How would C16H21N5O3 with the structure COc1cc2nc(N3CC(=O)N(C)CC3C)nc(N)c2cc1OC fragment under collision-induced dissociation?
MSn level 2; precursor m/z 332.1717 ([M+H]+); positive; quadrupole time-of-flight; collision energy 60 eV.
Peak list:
{"ions": {"147.0327": 7.9,"160.0521": 7.0,"177.0679": 34.2,"188.0467": 10.2,"188.1066": 8.3,"189.0730": 25.5,"191.0836": 9.2,"202.0858": 7.4,"203.0918": 22.1,"204.0646": 9.0,"204.0784": 51.5,"205.0760": 22.2,"217.0729": 77.3,"217.1083": 16.9,"231.0893": 93.5,"233.1044": 38.3,"243.0886": 7.9,"245.1044": 100.0,"247.1199": 26.0}}
Collision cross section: 183.4
